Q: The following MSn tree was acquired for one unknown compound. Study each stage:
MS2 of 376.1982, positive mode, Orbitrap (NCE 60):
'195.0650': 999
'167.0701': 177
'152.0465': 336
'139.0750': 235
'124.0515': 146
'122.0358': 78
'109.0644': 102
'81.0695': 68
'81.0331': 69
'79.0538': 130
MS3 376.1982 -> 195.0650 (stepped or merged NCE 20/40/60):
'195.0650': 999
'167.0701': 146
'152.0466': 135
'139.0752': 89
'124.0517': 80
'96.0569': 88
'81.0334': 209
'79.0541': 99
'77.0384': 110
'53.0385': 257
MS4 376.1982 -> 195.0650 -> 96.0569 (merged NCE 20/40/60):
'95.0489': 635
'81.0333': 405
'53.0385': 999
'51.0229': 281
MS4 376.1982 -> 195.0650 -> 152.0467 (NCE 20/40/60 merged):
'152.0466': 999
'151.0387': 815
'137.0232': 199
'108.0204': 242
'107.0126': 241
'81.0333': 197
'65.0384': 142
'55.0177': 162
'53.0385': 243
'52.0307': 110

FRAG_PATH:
C18H26N5O4+ -(C8H15N5)-> C10H11O4+ -(C2H3O)-> C8H8O3+
{"adduct": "[M+H]+", "formula": "C18H25N5O4", "smiles": "c1c(C(=O)NCc2nnnn2C2CCCCC2)cc(OC)c(OC)c1OC"}
